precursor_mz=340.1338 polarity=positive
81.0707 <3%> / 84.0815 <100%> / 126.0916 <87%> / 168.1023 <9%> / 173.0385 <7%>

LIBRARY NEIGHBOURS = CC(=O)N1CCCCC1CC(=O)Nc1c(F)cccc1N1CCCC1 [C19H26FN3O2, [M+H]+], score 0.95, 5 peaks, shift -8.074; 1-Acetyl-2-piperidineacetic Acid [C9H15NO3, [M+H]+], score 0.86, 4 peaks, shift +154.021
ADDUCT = [M+H]+
NEUTRAL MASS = 339.1253
CANDIDATE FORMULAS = C15H21N3O4S (+3.7 ppm), C14H23ClFNO5 (+4.9 ppm), C20H21NO2S (-8.2 ppm); 57 CHNOPSFCl formulas within 10 ppm
FORMULA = C15H21N3O4S
SMILES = COC(=O)c1sc(NC(=O)CC2CCCCN2C(C)=O)nc1C
NAME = methyl 2-[2-(1-acetylpiperidin-2-yl)acetamido]-4-methyl-1,3-thiazole-5-carboxylate
INSTRUMENT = Bruker timsTOF Pro 2
COLLISION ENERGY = 40 eV
CCS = 179.9
